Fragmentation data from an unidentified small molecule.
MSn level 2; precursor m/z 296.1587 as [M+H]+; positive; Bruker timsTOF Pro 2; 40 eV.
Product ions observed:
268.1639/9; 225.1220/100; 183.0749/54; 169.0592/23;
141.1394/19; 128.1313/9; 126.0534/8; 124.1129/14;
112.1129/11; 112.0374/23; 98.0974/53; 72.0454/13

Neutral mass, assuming [M+H]+: 296.1587 - 1.0073 = 295.1514 Da.
Of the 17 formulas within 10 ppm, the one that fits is C12H20F3N3O2 (+2.2 ppm, RDBE 3).
Major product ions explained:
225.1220 C9H16F3N2O+, loss of C3H5NO
183.0749 C6H10F3N2O+, loss of C6H11NO
169.0592 C5H8F3N2O+, loss of C7H13NO
141.1394 C8H17N2+, loss of C4H4F3NO2
124.1129 C8H14N+, loss of C4H7F3N2O2
112.0374 C3H5F3N+, loss of C9H16N2O2
98.0974 C6H12N+, loss of C6H9F3N2O2
Taken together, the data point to 2-[2-(2-methylpropyl)-3-oxopiperazin-1-yl]-N-(2,2,2-trifluoroethyl)acetamide (C12H20F3N3O2; CC(C)CC1C(=O)NCCN1CC(=O)NCC(F)(F)F).
